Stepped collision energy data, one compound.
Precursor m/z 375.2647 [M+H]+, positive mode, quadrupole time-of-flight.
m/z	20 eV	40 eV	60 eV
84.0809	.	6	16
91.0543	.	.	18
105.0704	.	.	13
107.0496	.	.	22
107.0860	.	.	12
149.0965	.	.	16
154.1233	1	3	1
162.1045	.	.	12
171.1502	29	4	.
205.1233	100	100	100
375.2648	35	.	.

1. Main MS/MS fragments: 205.1233 C13H17O2+; 171.1502 C9H19N2O+; 162.1045 C11H14O+; 107.0860 C8H11+; 107.0496 C7H7O+; 105.0704 C8H9+; 91.0543 C7H7+; 84.0809 C5H10N+
2. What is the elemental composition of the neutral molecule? C22H34N2O3
3. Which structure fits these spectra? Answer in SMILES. CC(C)C(=O)N1CCC(NC(=O)c2cc(C(C)C)cc(C(C)C)c2O)CC1
